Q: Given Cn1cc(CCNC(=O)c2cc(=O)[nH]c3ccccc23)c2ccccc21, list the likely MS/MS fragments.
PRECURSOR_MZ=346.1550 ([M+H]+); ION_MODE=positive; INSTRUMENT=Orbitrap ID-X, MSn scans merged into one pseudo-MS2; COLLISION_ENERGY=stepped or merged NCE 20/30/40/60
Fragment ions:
large, >30%: 143.073 [C10H9N+], 158.096 [C11H12N+]. medium, 5-30%: 91.054, 115.054 [C9H7+], 116.062, 117.057 [C8H7N+], 117.070, 142.065 [C10H8N+], 346.155 [C21H20N3O2+]. small, <5%: 89.039, 90.046, 130.065 [C9H8N+].
